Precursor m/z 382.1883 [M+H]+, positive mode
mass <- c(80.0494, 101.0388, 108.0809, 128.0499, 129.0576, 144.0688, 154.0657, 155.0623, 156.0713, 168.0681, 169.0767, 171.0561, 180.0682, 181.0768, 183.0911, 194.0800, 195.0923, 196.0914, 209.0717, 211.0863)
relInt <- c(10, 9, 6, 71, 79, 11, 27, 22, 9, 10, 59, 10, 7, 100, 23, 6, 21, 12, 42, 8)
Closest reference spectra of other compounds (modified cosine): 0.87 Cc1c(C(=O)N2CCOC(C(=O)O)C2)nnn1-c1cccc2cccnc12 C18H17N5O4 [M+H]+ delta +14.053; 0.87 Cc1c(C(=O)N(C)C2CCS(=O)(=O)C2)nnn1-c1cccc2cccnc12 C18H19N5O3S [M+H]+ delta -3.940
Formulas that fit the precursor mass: C19H28ClN3O3 (-2.4 ppm), C20H23N5O3 (+2.5 ppm), C12H24F5N5O3 (+2.9 ppm), C13H28FN7OS2 (+7.7 ppm); 58 CHNOPSFCl formulas within 10 ppm
What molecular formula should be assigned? C20H23N5O3
Q: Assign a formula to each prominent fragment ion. 129.0576 C9H7N+; 128.0499 C9H6N+; 80.0494 C5H6N+
How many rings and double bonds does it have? 12
Which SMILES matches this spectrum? COCC1CC(OC)CN1C(=O)c1nnn(-c2cccc3cccnc23)c1C
Instrument: Bruker timsTOF Pro 2
Energy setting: 60 eV
CCS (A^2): 192.9
